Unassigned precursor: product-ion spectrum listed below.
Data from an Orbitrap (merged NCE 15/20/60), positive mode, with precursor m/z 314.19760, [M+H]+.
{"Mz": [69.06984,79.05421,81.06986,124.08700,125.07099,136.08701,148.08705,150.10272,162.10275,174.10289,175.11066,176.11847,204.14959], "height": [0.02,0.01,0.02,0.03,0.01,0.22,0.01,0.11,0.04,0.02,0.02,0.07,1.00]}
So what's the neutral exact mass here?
313.1903
What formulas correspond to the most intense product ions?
204.14959 C12H18N3+; 150.10272 C8H12N3+; 136.08701 C7H10N3+
Which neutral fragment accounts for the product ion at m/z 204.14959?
C5H6N2O
Molecular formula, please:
C17H23N5O
Please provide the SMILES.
CCc1cnc(N2CCC(COc3ccc(C)nn3)CC2)nc1
